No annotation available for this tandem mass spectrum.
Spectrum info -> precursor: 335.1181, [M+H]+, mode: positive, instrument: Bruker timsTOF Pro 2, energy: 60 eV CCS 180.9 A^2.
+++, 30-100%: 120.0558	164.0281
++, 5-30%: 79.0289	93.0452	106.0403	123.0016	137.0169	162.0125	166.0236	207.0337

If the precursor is [M+H]+, then M = 335.1181 - 1.0073 = 334.1108 Da.
formula_candidates=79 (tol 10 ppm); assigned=C15H18N4O3S; error=+2.6 ppm; rdbe=9
Fragment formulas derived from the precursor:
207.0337 C8H7N4OS+, loss of C7H12O2
164.0281 C7H6N3S+, loss of C8H13NO3
162.0125 C7H4N3S+, loss of C8H15NO3
137.0169 C6H5N2S+, loss of C9H14N2O3
79.0289 C4H3N2+, loss of C11H16N2O3S
The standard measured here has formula C15H18N4O3S and structure COCC1(NC(=O)c2cnc(-c3ncccn3)s2)CCOCC1.
